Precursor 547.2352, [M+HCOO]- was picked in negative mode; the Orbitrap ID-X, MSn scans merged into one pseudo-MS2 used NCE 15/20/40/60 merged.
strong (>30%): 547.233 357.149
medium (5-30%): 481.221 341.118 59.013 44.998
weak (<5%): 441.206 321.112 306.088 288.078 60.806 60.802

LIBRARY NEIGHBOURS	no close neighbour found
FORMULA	C28H35FO7
DIAGNOSTIC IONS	59.013 = acetate or sugar cross-ring ion
SMILES	CC(=O)OCC(=O)C12OC3(CCCC3)OC1CC1C3CCC4=CC(=O)C=CC4(C)C3(F)C(O)CC12C
NAME	amcinonide
